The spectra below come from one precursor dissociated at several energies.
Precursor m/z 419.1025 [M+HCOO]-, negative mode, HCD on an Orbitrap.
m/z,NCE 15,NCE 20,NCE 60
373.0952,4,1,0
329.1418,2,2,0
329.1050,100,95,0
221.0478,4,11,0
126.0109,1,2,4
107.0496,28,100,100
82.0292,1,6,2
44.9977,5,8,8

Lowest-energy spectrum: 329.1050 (C18H18ClN2O2-) on top. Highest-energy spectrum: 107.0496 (C7H7O-) on top.
FORMULA: C19H19ClN2O4
SMILES: Cc1ccccc1OCC(=O)NCC1CN(c2cccc(Cl)c2)C(=O)O1
